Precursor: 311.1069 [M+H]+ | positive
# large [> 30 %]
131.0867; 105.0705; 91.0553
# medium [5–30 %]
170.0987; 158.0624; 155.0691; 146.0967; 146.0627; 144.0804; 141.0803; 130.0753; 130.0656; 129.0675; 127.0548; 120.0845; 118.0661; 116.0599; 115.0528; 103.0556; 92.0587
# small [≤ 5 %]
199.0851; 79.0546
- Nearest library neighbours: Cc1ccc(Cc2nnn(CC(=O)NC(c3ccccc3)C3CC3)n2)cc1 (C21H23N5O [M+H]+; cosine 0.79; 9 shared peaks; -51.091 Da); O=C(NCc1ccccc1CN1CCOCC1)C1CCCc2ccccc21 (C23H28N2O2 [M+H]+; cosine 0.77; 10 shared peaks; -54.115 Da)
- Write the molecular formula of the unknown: C14H18N2O4S
- Functional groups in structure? methoxy; sulfonamide; benzene ring
- Compound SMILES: COCc1ccccc1CS(=O)(=O)Nc1onc(C)c1C
- Can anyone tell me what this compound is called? N-(3,4-dimethyl-1,2-oxazol-5-yl)-1-[2-(methoxymethyl)phenyl]methanesulfonamide
- MS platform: Bruker timsTOF Pro 2
- Energy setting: 40 eV
- CCS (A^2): 240.1
